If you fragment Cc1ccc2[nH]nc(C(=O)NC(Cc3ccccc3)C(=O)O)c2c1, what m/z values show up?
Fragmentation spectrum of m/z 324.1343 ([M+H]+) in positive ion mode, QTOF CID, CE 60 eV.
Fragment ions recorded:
[77.039,55], [78.034,5], [103.055,23], [104.050,95], [120.081,10], [131.061,27],
[159.056,100]
